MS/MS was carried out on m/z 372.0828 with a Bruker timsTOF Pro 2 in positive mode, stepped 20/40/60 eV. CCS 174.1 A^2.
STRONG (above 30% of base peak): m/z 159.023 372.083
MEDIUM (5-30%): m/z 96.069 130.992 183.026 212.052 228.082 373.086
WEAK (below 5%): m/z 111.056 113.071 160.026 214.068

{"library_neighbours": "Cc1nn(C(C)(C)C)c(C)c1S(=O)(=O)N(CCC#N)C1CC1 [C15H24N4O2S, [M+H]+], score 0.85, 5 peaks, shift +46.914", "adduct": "[M+H]+", "candidate_formulas": "C15H15F2N3O4S (+1.1 ppm), C20H18ClNO2S (+2.3 ppm), C13H9N9O5 (+7.7 ppm); 135 CHNOPSFCl formulas within 10 ppm", "formula": "C15H15F2N3O4S", "fragments": "214.068 C10H10F2NO2+; 96.069 C5H8N2+", "smiles": "CCn1cc(S(=O)(=O)N2CC3Oc4c(F)ccc(F)c4OC3C2)cn1"}
